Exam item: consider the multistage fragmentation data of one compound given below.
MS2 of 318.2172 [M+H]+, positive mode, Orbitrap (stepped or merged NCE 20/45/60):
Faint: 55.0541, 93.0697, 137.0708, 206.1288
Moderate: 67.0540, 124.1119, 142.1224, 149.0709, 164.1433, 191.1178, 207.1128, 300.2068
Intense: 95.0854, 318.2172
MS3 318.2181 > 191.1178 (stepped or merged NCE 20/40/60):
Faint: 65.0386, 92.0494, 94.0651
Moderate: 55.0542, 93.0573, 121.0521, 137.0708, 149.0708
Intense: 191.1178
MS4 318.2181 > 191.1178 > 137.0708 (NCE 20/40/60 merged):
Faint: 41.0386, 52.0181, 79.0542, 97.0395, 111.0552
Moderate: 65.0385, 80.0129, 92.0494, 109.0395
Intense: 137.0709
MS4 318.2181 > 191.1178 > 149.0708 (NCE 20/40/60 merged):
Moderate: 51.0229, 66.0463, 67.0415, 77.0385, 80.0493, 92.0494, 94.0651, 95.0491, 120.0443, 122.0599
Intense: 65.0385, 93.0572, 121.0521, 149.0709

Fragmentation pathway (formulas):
C18H28N3O2+ -(C7H13NO)-> C11H15N2O+ -(C4H6)-> C7H9N2O+
C18H28N3O2+ -(C7H13NO)-> C11H15N2O+ -(C3H6)-> C8H9N2O+
Formula: C18H27N3O2
Smiles: O=c1ccc(C2CC2)nn1CC1CN(CC2(O)CCCCC2)C1
